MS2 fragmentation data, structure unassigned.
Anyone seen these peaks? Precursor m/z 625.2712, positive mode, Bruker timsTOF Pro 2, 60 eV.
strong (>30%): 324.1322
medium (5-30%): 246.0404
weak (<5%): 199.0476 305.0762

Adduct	[2M+Na]+
Neutral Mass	301.1426
Precursor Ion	C32H38N6NaO6+
Formula	C16H19N3O3
Rdbe	9
Groups	carboxylic acid; amide; benzene ring; piperidine; pyrazole
Name	1-[2-(1H-indazol-1-yl)acetyl]-3-methylpiperidine-4-carboxylic acid
Smiles	CC1CN(C(=O)Cn2ncc3ccccc32)CCC1C(=O)O
